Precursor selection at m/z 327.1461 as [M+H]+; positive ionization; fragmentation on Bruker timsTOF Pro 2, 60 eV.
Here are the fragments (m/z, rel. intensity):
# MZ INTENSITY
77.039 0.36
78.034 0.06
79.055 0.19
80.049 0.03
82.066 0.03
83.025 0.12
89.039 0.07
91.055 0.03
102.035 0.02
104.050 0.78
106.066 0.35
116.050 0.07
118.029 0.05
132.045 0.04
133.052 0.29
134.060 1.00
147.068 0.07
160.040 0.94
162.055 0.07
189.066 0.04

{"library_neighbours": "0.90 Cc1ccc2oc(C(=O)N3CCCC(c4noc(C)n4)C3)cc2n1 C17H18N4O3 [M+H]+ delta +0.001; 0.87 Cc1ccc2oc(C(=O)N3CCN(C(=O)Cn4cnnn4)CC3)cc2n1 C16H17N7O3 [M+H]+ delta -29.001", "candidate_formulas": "C14H27FO3S2 (+0.8 ppm), C16H26Cl2F2 (+2.6 ppm), C17H18N4O3 (+2.9 ppm), C16H22O7 (+7.0 ppm); 44 CHNOPSFCl formulas within 10 ppm", "formula": "C17H18N4O3", "fragments": "160.040 C9H6NO2+; 134.060 C8H8NO+; 106.066 C7H8N+; 104.050 C7H6N+; 83.025 C3H3N2O+", "smiles": "Cc1ccc2oc(C(=O)N3CCC(c4nc(C)no4)CC3)cc2n1"}
